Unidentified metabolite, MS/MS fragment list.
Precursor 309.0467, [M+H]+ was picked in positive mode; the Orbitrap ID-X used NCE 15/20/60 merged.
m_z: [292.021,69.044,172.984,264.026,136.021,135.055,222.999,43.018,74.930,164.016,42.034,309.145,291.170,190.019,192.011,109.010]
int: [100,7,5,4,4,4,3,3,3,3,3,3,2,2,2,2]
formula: C12H12N4O2S2
groups: amide; nitrile; thioether; furan
smiles: Cc1nnc(SCC(=O)Nc2oc(C)c(C)c2C#N)s1
